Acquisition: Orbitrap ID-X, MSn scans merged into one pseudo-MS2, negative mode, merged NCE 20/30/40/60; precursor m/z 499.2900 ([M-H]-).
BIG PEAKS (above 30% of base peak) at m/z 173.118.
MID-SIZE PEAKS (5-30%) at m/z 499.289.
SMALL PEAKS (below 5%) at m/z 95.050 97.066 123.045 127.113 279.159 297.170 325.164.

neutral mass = 500.2985
formula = C26H44O9
fragments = 173.118 C9H17O3-, 127.113 C8H15O-, 97.066 C6H9O-
class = Fatty acids and conjugates
np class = Polyketides; Linear polyketides
smiles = CC(=CC(=O)OCCCCCCCCC(=O)O)CC1OCC(CC2OC2C(C)C(C)O)C(O)C1O
name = Mupirocin
main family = Pseudomonadaceae
